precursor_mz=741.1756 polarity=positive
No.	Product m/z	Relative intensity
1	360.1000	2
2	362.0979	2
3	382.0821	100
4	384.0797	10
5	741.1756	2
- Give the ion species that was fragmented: [2M+Na]+
- Formula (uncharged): C19H18ClNO4
- MS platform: Bruker timsTOF Pro 2
- CE: 20 eV
- Collision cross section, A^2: 261.6
